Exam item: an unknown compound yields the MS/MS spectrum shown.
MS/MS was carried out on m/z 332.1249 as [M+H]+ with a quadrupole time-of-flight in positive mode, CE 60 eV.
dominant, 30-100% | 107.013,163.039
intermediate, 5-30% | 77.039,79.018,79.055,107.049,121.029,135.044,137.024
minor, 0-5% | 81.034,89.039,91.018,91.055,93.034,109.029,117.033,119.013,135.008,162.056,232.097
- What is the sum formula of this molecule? C16H17N3O5
- Translate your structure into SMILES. O=C(NC1COCC1Oc1cn[nH]c1)c1cccc2c1OCCO2
